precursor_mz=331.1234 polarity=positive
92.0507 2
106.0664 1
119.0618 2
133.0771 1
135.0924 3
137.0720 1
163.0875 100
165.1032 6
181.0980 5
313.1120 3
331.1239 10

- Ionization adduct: [M+H]+
- Which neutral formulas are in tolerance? C13H17ClF2N6 (-3.0 ppm), C16H18N4O2S (+3.3 ppm), C17H19N2O3P (+8.5 ppm); 66 CHNOPSFCl formulas within 10 ppm
- Elemental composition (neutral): C16H18N4O2S
- Key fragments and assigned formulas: 165.1032 C9H13N2O+; 163.0875 C9H11N2O+; 135.0924 C8H11N2+
- Any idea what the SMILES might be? O=C(Nc1nc(C2CC2)cs1)c1cc(N2CCOCC2)ccn1
- Which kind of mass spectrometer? Bruker timsTOF Pro 2
- Energy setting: 40 eV
- Collision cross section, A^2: 182.2
